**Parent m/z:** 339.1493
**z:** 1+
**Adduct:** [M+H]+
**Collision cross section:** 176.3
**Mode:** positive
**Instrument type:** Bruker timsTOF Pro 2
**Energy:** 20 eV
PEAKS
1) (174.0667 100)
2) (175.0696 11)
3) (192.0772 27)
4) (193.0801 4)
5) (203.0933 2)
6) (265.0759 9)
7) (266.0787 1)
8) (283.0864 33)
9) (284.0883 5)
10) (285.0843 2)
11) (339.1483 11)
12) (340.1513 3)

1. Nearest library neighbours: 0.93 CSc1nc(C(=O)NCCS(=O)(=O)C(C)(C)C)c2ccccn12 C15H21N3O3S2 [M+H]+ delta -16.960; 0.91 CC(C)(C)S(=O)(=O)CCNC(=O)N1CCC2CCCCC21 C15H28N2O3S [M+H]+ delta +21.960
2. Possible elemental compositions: C17H23ClF4 (-1.2 ppm), C9H21F3N4O6 (+2.1 ppm), C15H22N4O3S (+2.3 ppm), C13H24F5O2P (-4.1 ppm), C10H23ClN8OS (+4.8 ppm); 53 CHNOPSFCl formulas within 10 ppm
3. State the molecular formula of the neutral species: C15H22N4O3S
4. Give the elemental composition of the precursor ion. C15H23N4O3S+
5. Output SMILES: n1(C)ncc(C(=O)NCCS(=O)(=O)C(C)(C)C)c1-n1cccc1
